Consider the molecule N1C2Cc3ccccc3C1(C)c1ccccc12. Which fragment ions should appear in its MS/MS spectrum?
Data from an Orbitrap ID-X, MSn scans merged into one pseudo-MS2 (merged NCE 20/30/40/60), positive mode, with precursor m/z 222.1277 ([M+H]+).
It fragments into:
127.054,4 C10H7+
128.062,4 C10H8+
163.054,3
165.070,6
178.078,12 C14H10+
187.054,11
188.062,5 C15H8+
189.070,28 C15H9+
190.078,21 C15H10+
198.047,3
200.062,19
201.070,9
202.078,46
203.086,33
204.094,20 C16H12+
205.101,100 C16H13+
222.128,31 C16H16N+
